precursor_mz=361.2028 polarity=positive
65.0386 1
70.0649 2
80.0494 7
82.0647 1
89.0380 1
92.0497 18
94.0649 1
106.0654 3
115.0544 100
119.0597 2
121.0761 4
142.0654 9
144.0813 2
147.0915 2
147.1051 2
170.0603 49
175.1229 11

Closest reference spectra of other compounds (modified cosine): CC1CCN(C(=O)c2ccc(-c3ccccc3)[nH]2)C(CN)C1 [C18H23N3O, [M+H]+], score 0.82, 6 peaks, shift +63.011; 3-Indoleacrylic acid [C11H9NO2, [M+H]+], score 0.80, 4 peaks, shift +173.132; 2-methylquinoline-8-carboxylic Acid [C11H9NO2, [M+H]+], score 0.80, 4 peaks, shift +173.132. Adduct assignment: [M+H]+. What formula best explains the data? C22H24N4O. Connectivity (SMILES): c1ccc(-c2ccc(C(=O)NC3CCN(Cc4ccncc4)CC3)[nH]2)cc1. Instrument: Bruker timsTOF Pro 2. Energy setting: 60 eV. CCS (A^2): 195.0.
